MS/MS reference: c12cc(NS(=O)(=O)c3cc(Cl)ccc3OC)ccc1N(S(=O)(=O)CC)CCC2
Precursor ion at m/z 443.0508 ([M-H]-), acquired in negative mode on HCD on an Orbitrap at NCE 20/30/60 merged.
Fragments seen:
63.9619 50
64.9697 3
93.0010 74
140.0028 2
144.0686 8
145.0764 11
269.0478 11
270.0555 11
349.0413 100
443.0501 3
